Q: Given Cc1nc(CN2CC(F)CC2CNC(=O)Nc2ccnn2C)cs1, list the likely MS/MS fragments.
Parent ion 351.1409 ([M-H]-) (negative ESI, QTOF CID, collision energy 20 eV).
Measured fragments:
# large (over 30%)
96.0572 [C4H6N3-]
# medium (5 to 30%)
254.0770 [C11H13FN3OS-], 351.1411 [C15H20FN6OS-]
# small (up to 5%)
81.0332, 234.0637
Collision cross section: 195.5
